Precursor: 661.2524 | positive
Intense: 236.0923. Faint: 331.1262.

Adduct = [2M+H]+
Formula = C17H18N2O5
Precursor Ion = C34H37N4O10+
Fragments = 236.0923 C12H14NO4+
Smiles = O=C(O)C1CCCN(C(=O)c2ccc(Cn3ccccc3=O)o2)C1
Instrument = Bruker timsTOF Pro 2
Collision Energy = 40 eV
Ccs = 235.9
